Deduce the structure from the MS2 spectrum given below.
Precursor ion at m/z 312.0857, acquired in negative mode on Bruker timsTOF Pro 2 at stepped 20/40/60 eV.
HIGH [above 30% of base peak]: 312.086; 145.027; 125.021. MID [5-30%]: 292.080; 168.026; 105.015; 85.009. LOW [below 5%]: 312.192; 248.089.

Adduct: [M-H]-
Formula: C15H14F3NO3
Smiles: O=C(O)C1CC2CCC1N2C(=O)c1ccc(C(F)F)cc1F
